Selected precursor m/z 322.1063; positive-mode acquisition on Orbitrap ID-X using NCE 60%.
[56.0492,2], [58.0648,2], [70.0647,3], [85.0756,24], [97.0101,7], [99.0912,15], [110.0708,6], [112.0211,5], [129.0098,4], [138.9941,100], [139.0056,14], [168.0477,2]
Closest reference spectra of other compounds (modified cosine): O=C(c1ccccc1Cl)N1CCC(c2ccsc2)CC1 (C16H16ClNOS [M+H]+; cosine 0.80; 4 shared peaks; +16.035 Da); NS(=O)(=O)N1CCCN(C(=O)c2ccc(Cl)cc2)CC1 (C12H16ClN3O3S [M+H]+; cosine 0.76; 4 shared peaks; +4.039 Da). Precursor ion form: [M+H]+. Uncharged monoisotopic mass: 321.0993. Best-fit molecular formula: C14H16ClN5O2. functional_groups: amide, methoxy, benzene ring, aryl chloride. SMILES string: COc1nc(CNC(=O)c2ccccc2Cl)nc(N(C)C)n1.
